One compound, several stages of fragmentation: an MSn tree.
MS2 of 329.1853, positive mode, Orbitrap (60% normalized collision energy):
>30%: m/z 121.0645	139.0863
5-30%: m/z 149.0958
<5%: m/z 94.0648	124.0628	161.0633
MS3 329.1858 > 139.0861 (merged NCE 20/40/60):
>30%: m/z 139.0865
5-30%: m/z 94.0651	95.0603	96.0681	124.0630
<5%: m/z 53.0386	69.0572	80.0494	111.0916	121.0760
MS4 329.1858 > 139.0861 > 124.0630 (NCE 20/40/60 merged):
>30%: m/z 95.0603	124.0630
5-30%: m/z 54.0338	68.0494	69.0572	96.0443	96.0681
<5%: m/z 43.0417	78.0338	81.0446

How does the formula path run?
C19H25N2O3+ -(C12H14O2)-> C7H11N2O+ -(CH3)-> C6H8N2O+
Adduct: [M+H]+
Formula: C19H24N2O3
Smiles: CCC(CC(=O)Nc1c(C)ccn(C)c1=O)c1ccc(OC)cc1
